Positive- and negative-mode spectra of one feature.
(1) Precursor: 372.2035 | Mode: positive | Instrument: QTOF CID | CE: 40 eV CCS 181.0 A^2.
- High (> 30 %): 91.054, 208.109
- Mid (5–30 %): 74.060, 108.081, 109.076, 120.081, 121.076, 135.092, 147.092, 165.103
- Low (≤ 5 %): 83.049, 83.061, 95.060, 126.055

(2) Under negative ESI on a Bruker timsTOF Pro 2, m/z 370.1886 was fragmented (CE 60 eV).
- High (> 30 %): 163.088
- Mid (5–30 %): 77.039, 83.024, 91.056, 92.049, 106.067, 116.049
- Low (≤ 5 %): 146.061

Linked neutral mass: 371.1962 from 372.2035 as [M+H]+; 371.1959 from 370.1886 as [M-H]-
1. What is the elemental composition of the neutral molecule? C19H25N5O3
2. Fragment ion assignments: from the [M-H]- precursor, 163.088 C9H11N2O-, 116.049 C8H6N-, 106.067 C7H8N-, 83.024 C3H3N2O-, 77.039 C6H5-
3. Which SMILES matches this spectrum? C1(NC(=O)NCC(=O)NCc2ccccc2)CCOC(c2ccnn2C)C1
